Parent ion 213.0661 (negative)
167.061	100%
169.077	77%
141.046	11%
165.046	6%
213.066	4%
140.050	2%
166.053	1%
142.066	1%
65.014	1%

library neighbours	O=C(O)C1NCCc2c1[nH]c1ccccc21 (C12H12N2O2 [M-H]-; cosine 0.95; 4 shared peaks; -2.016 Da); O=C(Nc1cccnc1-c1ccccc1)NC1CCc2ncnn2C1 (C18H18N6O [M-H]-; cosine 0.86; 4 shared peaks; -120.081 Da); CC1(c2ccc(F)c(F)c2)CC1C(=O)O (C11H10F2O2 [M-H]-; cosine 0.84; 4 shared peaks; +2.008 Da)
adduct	[M-H]-
candidate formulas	C7H11ClN6 (0.0 ppm), C9H14ClF3 (-1.1 ppm), C7H10F4N2O (+2.1 ppm), C12H10N2O2 (-4.0 ppm)
formula	C12H10N2O2
smiles	c1cccc(-c2nccc(C(=O)O)c2N)c1
instrument	Orbitrap ID-X, MSn scans merged into one pseudo-MS2
collision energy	merged NCE 20/30/40/60
